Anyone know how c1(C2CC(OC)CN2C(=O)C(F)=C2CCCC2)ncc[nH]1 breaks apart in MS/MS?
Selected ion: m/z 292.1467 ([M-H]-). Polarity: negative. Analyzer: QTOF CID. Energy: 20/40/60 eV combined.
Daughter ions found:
Peak m/z | int
93.045 | 3
105.046 | 21
106.054 | 4
107.061 | 46
117.046 | 18
119.061 | 4
132.044 | 3
132.056 | 18
134.072 | 13
142.067 | 17
149.073 | 6
160.051 | 4
197.108 | 14
240.114 | 46
260.120 | 100
272.141 | 12
292.146 | 8
